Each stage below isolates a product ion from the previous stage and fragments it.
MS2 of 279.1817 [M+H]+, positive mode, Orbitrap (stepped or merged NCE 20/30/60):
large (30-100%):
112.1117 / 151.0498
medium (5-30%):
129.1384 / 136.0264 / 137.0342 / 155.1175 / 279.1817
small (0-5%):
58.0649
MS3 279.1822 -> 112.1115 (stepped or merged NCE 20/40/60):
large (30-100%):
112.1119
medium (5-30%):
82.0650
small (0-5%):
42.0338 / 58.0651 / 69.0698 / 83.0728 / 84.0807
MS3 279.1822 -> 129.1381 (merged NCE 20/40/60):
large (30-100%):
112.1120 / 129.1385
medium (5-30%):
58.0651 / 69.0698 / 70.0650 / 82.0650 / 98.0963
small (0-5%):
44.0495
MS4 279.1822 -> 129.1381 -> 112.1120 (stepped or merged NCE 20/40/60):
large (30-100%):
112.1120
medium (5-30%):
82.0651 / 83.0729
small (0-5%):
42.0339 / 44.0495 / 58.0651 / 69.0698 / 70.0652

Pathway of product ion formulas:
C14H23N4O2+ -(C7H9N3O2)-> C7H14N+
C14H23N4O2+ -(C7H6N2O2)-> C7H17N2+ -(H3N)-> C7H14N+
Formula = C14H22N4O2
Smiles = c1cc(NC(=O)NCC2CCN(C)CC2)cnc1OC
